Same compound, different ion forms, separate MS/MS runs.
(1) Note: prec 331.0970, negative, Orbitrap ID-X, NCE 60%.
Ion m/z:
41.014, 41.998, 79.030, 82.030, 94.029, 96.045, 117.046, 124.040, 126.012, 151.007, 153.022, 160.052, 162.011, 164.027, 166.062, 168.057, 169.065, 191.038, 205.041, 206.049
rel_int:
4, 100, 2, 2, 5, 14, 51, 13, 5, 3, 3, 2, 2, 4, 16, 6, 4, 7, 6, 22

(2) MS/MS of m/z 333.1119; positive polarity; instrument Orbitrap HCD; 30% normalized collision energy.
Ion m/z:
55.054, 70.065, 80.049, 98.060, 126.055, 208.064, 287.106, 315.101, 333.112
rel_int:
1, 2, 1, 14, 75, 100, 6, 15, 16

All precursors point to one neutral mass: 332.1043 from 331.0970 as [M-H]-; 332.1046 from 333.1119 as [M+H]+.
FORMULA	C16H17ClN4O2
FRAGMENTS	from the [M+H]+ precursor, 315.101 C16H16ClN4O+, 287.106 C15H16ClN4+, 208.064 C10H11ClN3+, 126.055 C6H8NO2+, 98.060 C5H8NO+
SMILES	Cc1cn(-c2ccc(Cl)cc2)nc1NC(=O)C1CCNC(=O)C1
